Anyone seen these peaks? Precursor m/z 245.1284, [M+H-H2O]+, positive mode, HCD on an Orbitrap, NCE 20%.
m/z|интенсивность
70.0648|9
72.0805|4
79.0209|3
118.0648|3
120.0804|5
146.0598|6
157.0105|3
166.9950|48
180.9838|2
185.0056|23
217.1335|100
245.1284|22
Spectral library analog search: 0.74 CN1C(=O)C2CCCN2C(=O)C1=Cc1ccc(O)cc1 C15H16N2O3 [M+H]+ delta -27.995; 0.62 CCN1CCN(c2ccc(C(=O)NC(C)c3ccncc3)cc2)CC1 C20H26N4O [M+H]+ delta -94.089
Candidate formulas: C14H18N2O3 (-0.2 ppm), C9H19ClN6O (+3.1 ppm), C8H19N6O2P (+3.7 ppm); 7 CHNOPSFCl formulas within 5 ppm
Composition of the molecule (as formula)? C14H18N2O3
What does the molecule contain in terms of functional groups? amide, alcohol, benzene ring, pyrrolidine
Can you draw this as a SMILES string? c1cccc(C(O)C(=O)NCC(=O)N2CCCC2)c1
